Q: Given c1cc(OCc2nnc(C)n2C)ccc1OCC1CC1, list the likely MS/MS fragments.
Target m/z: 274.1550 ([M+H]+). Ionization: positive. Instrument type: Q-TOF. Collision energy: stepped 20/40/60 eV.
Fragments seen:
96.0561 3
110.0718 17
111.0795 100
219.1007 2
220.1085 19
274.1554 41
Collision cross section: 174.8
